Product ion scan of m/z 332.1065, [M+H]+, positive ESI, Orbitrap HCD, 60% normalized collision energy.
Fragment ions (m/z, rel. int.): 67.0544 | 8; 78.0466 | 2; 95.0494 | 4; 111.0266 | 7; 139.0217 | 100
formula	C16H17N3O3S
smiles	C(=O)(c1sc(C)cc1C)N1CC2CC1C2c1ocnc1C(N)=O
